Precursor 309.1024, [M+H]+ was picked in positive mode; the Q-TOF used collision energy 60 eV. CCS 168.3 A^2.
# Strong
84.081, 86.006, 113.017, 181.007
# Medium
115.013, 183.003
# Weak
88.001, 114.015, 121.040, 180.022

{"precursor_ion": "C13H17N4O3S+", "fragments": "181.007 C7H5N2O2S+; 180.022 C7H6N3OS+; 113.017 C4H5N2S+; 84.081 C5H10N+", "formula": "C13H16N4O3S", "rdbe": "8", "smiles": "O=C(NC1CCCCNC1=O)c1cnc2n(c1=O)CCS2"}
